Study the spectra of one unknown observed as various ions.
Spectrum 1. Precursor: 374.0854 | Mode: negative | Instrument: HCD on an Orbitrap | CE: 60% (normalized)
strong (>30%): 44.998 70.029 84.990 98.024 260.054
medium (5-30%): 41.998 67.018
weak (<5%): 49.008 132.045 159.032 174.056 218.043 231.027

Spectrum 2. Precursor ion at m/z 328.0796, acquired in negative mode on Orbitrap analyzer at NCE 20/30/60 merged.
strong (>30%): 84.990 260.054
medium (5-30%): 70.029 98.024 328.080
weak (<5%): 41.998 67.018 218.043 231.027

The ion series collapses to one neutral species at 329.0872 from 374.0854 as [M+HCOO]-; 329.0869 from 328.0796 as [M-H]-.
Formula: C15H14F3NO4
Fragments: from the [M+HCOO]- precursor, 260.054 C11H9F3NO3-, 98.024 C4H4NO2-, 84.990 CF3O-, 70.029 C3H4NO-, 41.998 CNO-
Smiles: c1coc(C(C)(O)CNC(=O)c2ccc(OC(F)(F)F)cc2)c1
